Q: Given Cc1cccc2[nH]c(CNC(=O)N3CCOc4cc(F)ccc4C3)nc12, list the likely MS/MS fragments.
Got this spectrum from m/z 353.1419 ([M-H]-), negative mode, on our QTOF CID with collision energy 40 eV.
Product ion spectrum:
Abundant	160.088, 166.068
Less abundant	124.033, 131.061
Low abundance	144.069, 164.052, 186.068
